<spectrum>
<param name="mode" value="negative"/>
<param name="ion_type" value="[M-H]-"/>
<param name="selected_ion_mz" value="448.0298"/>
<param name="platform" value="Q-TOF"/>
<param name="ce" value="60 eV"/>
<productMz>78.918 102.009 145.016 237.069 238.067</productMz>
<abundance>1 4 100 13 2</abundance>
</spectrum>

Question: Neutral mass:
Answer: 449.0375
Question: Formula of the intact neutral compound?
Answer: C22H16BrN3O3
Question: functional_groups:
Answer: amide; imide; benzene ring; pyridine; aryl bromide
Question: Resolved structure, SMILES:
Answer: Cc1cc(NC(=O)c2ccc3c(c2)C(=O)N(Cc2ccncc2)C3=O)ccc1Br
Question: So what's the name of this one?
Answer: N-(4-bromo-3-methylphenyl)-1,3-dioxo-2-[(pyridin-4-yl)methyl]-2,3-dihydro-1H-isoindole-5-carboxamide
